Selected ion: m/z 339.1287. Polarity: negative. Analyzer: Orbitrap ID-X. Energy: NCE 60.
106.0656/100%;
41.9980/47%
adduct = [M-H]-
formula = C18H20N4OS
fragments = 106.0656 C7H8N-; 41.9980 CNO-
diagnostic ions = 41.9980 = cyanate
smiles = Cc1ccccc1NC(=O)NCCc1nc(-c2cccs2)cn1C
